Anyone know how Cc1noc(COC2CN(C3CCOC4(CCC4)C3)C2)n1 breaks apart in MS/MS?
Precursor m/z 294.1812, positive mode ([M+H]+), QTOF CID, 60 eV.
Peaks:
# over 30%
67.055 [C5H7+], 69.045 [C3H5N2+], 71.049 [C4H7O+], 77.039 [C6H5+], 79.054 [C6H7+], 80.050 [C5H6N+], 81.069 [C6H9+], 82.029 [C4H4NO+], 82.065 [C5H8N+], 91.055 [C7H7+], 94.065 [C6H8N+], 95.086 [C7H11+], 108.081 [C7H10N+], 110.097 [C7H12N+]
# 5 to 30%
93.070 [C7H9+], 96.080 [C6H10N+]
CCS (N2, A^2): 173.7
